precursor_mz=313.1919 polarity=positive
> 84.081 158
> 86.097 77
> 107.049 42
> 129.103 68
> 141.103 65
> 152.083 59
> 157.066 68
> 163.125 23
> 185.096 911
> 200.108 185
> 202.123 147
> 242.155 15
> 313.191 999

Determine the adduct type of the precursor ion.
[M+H-NH3]+
State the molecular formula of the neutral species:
C19H27N3O2
Telltale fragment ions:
84.081 = tetrahydropyridinium (piperidine type)
Write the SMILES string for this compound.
CC(NC1CC1)C(=O)N1CCC2(CC1)CC(N)c1ccccc1O2
What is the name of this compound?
1-{4-amino-3,4-dihydrospiro[1-benzopyran-2,4'-piperidin]-1'-yl}-2-(cyclopropylamino)propan-1-one
Instrument:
Bruker timsTOF Pro 2
Collision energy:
20 eV
CCS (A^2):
182.3
